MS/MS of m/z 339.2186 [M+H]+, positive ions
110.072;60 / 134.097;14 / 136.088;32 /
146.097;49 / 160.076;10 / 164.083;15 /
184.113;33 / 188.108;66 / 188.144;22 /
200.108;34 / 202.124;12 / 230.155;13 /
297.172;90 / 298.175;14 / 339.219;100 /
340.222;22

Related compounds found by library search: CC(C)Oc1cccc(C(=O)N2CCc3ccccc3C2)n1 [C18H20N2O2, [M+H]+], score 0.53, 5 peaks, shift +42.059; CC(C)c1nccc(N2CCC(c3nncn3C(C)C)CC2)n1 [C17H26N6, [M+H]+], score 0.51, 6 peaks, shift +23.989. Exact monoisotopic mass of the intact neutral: 338.2107. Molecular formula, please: C20H26N4O. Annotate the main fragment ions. 297.172 C17H21N4O+; 188.108 C12H14NO+; 110.072 C5H8N3+. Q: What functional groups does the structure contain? amide; benzene ring. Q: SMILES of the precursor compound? Cc1nc2n(n1)CC(C(=O)N1CCCc3cccc(C(C)C)c31)CC2. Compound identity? 1-{2-methyl-5H,6H,7H,8H-[1,2,4]triazolo[1,5-a]pyridine-6-carbonyl}-8-(propan-2-yl)-1,2,3,4-tetrahydroquinoline. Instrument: Bruker timsTOF Pro 2. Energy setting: 40 eV. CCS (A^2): 183.3.
